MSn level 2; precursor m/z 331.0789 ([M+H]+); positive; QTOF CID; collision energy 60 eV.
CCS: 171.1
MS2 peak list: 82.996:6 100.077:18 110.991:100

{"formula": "C13H18N2O4S2", "smiles": "O=C(c1cccs1)N1CC(CS(=O)(=O)N2CCOCC2)C1"}
